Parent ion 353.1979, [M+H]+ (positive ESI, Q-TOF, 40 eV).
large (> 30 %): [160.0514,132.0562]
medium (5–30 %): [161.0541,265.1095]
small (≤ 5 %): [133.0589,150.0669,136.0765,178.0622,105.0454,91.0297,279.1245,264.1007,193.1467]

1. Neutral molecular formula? C20H24N4O2
2. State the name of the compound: N-(4-methoxyphenyl)-3-methyl-N-(3-methylbutyl)-3H-imidazo[4,5-b]pyridine-7-carboxamide
3. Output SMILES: COc1ccc(N(CCC(C)C)C(=O)c2ccnc3c2ncn3C)cc1
